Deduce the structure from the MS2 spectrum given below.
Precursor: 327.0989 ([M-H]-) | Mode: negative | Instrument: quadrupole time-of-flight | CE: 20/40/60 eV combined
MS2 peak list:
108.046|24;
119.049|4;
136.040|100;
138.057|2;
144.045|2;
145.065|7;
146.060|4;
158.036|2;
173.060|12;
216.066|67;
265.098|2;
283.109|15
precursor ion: C17H15N2O5-
fragments: 283.109 C16H15N2O3-; 136.040 C7H6NO2-; 108.046 C6H6NO-
neutral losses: CO2 (carbon dioxide) to 283.109
formula: C17H16N2O5
groups: carboxylic acid, amide, benzene ring
smiles: O=C(NC(C(=O)O)c1ccc2c(c1)CCO2)c1cc(C2CC2)no1
